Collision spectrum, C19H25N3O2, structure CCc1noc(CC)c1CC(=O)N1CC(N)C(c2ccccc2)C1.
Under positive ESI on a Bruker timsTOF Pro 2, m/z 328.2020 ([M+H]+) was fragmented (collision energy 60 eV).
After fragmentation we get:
mz,intensity,formula
82.0648,11,C5H8N+
91.0544,64,C7H7+
110.0603,26,C6H8NO+
115.0541,12,C9H7+
117.0700,25,C9H9+
127.0546,25,C10H7+
128.0494,12,C9H6N+
128.0624,73,C10H8+
129.0701,100,C10H9+
131.0737,9,C9H9N+
144.0812,8,C10H10N+
146.0974,24,C10H12N+
CCS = 182.6
